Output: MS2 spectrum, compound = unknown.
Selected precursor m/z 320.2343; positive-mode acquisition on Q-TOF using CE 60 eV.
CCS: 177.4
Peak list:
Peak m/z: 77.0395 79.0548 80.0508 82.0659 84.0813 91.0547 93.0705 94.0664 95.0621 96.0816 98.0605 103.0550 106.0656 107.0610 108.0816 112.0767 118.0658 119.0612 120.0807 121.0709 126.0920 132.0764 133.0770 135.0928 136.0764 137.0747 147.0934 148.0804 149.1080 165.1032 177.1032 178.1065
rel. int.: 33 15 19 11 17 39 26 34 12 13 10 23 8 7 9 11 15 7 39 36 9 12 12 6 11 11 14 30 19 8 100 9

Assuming [M+H]+, subtracting the adduct gives 320.2343 - 1.0073 = 319.2270 Da for the neutral.
For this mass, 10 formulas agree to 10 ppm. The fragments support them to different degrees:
C18H29N3O2 +3.3 ppm, 86%
C11H26FN9O +8.1 ppm, 40%
C23H29N -9.3 ppm, 48%
Since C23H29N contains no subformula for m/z 177.1032, and C18H29N3O2 yields C10H13N2O+, the latter is preferred.
Fragments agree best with C18H29N3O2, which has 6 rings plus double bonds and a +3.3 ppm error.
Product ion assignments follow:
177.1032 C10H13N2O+, loss of C8H17NO
120.0807 C8H10N+, loss of C10H20N2O2
94.0664 C6H8N+, loss of C12H22N2O2
93.0705 C7H9+, loss of C11H21N3O2
91.0547 C7H7+, loss of C11H23N3O2
80.0508 C5H6N+, loss of C13H24N2O2
77.0395 C6H5+, loss of C12H25N3O2
Bond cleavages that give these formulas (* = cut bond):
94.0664 *C(*)CN1CCCC1
Pretty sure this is N1(Cc2noc3c2CCCC3)CC(OC)CC1CN1CCCC1 - formula checks out as C18H29N3O2.
